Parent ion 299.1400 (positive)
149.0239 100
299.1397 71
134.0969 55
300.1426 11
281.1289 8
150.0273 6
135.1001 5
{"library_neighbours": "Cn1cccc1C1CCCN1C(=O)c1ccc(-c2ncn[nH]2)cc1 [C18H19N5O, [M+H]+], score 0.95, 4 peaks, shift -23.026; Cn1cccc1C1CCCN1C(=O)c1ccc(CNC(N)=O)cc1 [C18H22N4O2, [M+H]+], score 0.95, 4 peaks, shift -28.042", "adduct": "[M+H]+", "neutral_mass": "298.1317", "formula": "C17H18N2O3", "fragments": "281.1289 C17H17N2O2+, 149.0239 C8H5O3+, 134.0969 C9H12N+", "smiles": "CC(C)C(NC(=O)c1ccc2c(c1)OCO2)c1ccccn1", "instrument": "Bruker timsTOF Pro 2", "collision_energy": "20 eV"}
